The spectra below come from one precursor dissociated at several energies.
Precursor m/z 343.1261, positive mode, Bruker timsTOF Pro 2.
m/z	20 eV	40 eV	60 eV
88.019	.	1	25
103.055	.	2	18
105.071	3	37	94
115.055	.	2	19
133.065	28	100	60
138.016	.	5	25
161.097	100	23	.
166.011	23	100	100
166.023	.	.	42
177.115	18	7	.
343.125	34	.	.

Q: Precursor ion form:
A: [M+H]+
Q: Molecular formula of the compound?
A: C19H16F2N2O2
Q: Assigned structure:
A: CCOc1ccc(C2CC2NC(=O)c2c(F)cc(C#N)cc2F)cc1
